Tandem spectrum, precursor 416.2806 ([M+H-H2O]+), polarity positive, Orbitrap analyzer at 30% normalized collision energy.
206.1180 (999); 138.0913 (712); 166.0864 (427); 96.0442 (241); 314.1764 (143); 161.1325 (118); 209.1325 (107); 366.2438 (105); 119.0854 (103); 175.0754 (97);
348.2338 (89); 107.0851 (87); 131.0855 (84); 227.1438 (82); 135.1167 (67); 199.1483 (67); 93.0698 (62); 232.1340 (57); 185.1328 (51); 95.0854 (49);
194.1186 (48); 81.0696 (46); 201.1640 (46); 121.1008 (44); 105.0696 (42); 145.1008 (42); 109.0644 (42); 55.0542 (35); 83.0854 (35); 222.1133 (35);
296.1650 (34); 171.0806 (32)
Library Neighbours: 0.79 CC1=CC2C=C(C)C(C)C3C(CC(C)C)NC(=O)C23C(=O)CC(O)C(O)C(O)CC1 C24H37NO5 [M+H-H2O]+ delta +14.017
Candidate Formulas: C18H37ClFN9 (-1.3 ppm), C25H39NO5 (+2.5 ppm), C23H36FN5O2 (-3.3 ppm), C25H40ClN3O (-4.9 ppm); 19 CHNOPSFCl formulas within 5 ppm
Formula: C25H39NO5
Class: Aspochalasins
Np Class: Alkaloids / Pseudoalkaloids
Groups: lactam, ketone, alcohol, methoxy
Smiles: COC1CC(=O)C23C(=O)NC(CC(C)C)C2C(C)C(C)=CC3C=C(C)CCC(O)C1O
Name: Flavichalasine F
